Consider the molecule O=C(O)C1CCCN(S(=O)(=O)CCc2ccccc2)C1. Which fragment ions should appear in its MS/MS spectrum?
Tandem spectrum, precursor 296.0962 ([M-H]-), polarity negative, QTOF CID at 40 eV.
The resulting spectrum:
Mass,intensity
63.963,41
64.971,32
88.995,2
119.050,3
128.072,99
148.044,100
CCS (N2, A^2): 166.2
